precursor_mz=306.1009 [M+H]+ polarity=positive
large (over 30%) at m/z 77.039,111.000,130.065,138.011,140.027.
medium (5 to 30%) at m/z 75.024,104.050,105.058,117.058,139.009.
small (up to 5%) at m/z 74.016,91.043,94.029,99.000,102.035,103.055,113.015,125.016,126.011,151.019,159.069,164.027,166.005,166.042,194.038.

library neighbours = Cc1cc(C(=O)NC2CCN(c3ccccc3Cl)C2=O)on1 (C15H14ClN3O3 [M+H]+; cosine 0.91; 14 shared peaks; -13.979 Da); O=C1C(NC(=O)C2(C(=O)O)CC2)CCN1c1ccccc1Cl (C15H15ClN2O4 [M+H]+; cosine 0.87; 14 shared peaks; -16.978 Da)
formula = C15H16ClN3O2
precursor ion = C15H17ClN3O2+
fragments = 140.027 C7H7ClN+; 138.011 C7H5ClN+; 130.065 C9H8N+; 117.058 C8H7N+; 111.000 C6H4Cl+; 105.058 C7H7N+; 104.050 C7H6N+; 77.039 C6H5+
smiles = CC(C)c1noc(C2CC(=O)N(c3ccccc3Cl)C2)n1
name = 1-(2-chlorophenyl)-4-[3-(propan-2-yl)-1,2,4-oxadiazol-5-yl]pyrrolidin-2-one
instrument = Bruker timsTOF Pro 2
collision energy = 60 eV
ccs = 170.9
